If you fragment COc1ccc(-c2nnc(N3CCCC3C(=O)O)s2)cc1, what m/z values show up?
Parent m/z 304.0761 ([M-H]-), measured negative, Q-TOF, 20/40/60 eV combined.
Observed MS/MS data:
| m/z | rel. int. |
|---|---|
| 104.0266 | 14 |
| 118.0303 | 42 |
| 132.0326 | 3 |
| 132.0362 | 3 |
| 150.0025 | 12 |
| 217.0304 | 59 |
| 232.0549 | 100 |
| 304.0759 | 34 |
CCS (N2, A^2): 178.4
